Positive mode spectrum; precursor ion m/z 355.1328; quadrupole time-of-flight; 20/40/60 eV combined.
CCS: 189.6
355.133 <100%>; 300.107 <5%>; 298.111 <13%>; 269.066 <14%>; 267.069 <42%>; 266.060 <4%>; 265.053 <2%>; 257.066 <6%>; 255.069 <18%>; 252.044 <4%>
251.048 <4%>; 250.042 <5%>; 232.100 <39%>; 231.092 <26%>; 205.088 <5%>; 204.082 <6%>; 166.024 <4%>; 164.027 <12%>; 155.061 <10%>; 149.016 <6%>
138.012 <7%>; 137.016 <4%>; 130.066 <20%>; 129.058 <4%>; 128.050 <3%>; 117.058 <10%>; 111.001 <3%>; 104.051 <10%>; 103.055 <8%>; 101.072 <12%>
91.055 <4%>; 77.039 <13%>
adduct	[M+H]+
neutral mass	354.1247
candidate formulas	C19H19ClN4O (+2.2 ppm), C15H25Cl2FN2O2 (-6.2 ppm), C9H22F3N4O5P (-7.0 ppm), C10H22ClF3N4O4 (-7.5 ppm), C15H21F3O6 (-9.9 ppm); 91 CHNOPSFCl formulas within 10 ppm
formula	C19H19ClN4O
precursor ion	C19H20ClN4O+
fragments	267.069 C16H12ClN2+; 232.100 C16H12N2+; 231.092 C16H11N2+
smiles	CNC(=O)N(C)Cc1cn(-c2ccccc2)nc1-c1ccc(Cl)cc1
